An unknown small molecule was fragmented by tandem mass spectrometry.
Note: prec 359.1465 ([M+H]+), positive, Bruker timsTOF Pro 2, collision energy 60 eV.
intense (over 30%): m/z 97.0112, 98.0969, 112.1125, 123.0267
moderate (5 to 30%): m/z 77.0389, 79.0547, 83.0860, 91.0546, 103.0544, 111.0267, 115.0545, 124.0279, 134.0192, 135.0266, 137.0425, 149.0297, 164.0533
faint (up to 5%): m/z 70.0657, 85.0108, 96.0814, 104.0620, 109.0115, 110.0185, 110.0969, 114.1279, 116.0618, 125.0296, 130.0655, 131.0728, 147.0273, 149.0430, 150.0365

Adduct [M+H]+ -> M = 359.1465 - 1.0073 = 358.1392 Da
Got 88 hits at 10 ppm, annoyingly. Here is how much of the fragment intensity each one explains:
C16H24ClFN4S -0.6 ppm, 98%
C14H20F2N6OS +1.4 ppm, 97%
C16H26N2O3S2 +2.1 ppm, 97%
C12H25F2N4O2PS -3.3 ppm, 91%
Tie-break: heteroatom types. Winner C16H26N2O3S2 (+2.1 ppm, RDBE 5); runner-up C16H24ClFN4S needs more element kinds.
Formulas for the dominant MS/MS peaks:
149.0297 C8H7NS+, loss of C8H20NO3S
135.0266 C8H7S+, loss of C8H20N2O3S
123.0267 C7H7S+, loss of C9H20N2O3S
112.1125 C7H14N+, loss of C9H13NO3S2
98.0969 C6H12N+, loss of C10H15NO3S2
97.0112 C5H5S+, loss of C11H22N2O3S
83.0860 C6H11+, loss of C10H16N2O3S2
79.0547 C6H7+, loss of C10H20N2O3S2
77.0389 C6H5+, loss of C10H22N2O3S2
Identified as CC1CC(C)CN(S(=O)(=O)N2CC(CO)C(c3ccsc3)C2)C1 (molecular formula C16H26N2O3S2).
